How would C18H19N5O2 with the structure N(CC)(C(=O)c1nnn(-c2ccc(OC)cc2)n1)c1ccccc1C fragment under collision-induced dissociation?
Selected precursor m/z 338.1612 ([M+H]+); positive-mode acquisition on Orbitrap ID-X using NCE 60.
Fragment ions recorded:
53.0383 3
65.0382 3 C5H5+
67.0538 3 C5H7+
77.0382 4 C6H5+
79.0538 3 C6H7+
91.0538 6 C7H7+
92.0252 13
95.0487 55 C6H7O+
105.0443 9
106.0647 6 C7H8N+
107.0361 3
108.0439 6
120.0439 3
122.0596 100
123.0674 2
125.0592 5
131.0600 2
134.0596 15 C8H8NO+
135.0548 3
160.0753 2 C10H10NO+
